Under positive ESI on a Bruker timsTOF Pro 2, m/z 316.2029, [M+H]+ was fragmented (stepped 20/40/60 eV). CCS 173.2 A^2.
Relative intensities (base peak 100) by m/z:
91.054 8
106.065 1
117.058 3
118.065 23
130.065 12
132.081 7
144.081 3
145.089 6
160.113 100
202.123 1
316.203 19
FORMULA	C18H25N3O2
SMILES	CC1CCc2ccccc2N1CCC(=O)NC1CCN(C)C1=O
NAME	3-(2-methyl-1,2,3,4-tetrahydroquinolin-1-yl)-N-(1-methyl-2-oxopyrrolidin-3-yl)propanamide
